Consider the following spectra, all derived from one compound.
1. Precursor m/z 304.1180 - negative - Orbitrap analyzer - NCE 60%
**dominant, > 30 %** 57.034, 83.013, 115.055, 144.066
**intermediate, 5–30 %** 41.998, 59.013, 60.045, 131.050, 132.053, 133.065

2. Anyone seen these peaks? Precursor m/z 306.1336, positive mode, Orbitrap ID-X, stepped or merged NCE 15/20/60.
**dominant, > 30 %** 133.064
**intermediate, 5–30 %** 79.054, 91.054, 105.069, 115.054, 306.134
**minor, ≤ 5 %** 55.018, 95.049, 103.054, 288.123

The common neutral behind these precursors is 305.1253 from 304.1180 as [M-H]-; 305.1263 from 306.1336 as [M+H]+.
formula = C16H19NO5
fragments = from the [M-H]- precursor, 144.066 C6H10NO3-; 131.050 C9H7O-; 115.055 C9H7-; 83.013 C4H3O2-; 57.034 C3H5O-
smiles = O=C(O)CC1COCCN1C(=O)C1OCCc2ccccc21
